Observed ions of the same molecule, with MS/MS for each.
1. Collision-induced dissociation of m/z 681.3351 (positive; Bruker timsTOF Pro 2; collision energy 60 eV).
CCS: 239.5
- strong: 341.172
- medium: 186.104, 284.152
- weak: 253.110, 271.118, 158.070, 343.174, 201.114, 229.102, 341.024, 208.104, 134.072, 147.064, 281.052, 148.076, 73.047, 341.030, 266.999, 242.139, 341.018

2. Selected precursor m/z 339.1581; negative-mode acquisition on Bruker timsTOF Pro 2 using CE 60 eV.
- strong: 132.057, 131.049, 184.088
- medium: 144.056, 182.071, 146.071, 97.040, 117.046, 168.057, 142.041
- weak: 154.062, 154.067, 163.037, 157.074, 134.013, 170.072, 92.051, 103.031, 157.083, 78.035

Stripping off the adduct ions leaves 340.1639 from 681.3351 as [2M+H]+; 340.1654 from 339.1581 as [M-H]-.
1. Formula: C17H20N6O2
2. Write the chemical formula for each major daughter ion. from the [2M+H]+ precursor, 341.172 C17H21N6O2+; 186.104 C11H12N3+; 158.070 C9H8N3+
3. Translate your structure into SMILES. Cn1c(N2CCC(Nc3nc4ccccc4[nH]3)C2)cc(=O)n(C)c1=O
4. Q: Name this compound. 6-[(3R)-3-[(1H-1,3-benzodiazol-2-yl)amino]pyrrolidin-1-yl]-1,3-dimethyl-1,2,3,4-tetrahydropyrimidine-2,4-dione
